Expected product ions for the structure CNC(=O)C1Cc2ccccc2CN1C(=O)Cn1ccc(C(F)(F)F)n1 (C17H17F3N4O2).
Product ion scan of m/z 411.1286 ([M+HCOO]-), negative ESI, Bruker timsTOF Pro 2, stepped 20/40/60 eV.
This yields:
high (>30%): [215.083 [C12H11N2O2-]]
mid (5-30%): [129.027 [C5H3F2N2-],135.017 [C4H2F3N2-],149.033 [C5H4F3N2-],158.061 [C10H8NO-],172.076 [C11H10NO-],365.124 [C17H16F3N4O2-]]
low (<5%): [115.054 [C9H7-]]
CCS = 191.4
